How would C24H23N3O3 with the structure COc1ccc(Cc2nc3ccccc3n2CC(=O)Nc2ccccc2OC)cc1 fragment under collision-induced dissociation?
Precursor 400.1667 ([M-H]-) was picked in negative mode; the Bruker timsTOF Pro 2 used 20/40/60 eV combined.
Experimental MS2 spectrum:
107.0377=128 = C6H5NO-
130.0533=67 = C8H6N2-
134.0249=113 = C7H4NO2-
193.0764=33 = C13H9N2-
220.0640=73 = C14H8N2O-
221.0729=1000 = C14H9N2O-
233.0723=109 = C15H9N2O-
234.0796=136 = C15H10N2O-
236.0957=355 = C15H12N2O-
251.1191=34 = C16H15N2O-
262.0763=494 = C16H10N2O2-
277.0999=917 = C17H13N2O2-
400.1681=691 = C24H22N3O3-
